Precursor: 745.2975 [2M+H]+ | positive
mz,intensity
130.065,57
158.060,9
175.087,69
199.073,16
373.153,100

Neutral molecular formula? C21H19F3N2O
Label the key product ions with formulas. 373.153 C21H20F3N2O+; 199.073 C11H10F3+; 175.087 C10H11N2O+; 158.060 C10H8NO+; 130.065 C9H8N+
Notable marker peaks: 130.065 = indolylmethyl (quinolinium)
Structure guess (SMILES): O=C(Cc1c[nH]c2ccccc12)NC1(c2cccc(C(F)(F)F)c2)CCC1
Q: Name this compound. 2-(1H-indol-3-yl)-N-{1-[3-(trifluoromethyl)phenyl]cyclobutyl}acetamide
Which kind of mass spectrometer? Bruker timsTOF Pro 2
CE: 20/40/60 eV combined
CCS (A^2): 261.2
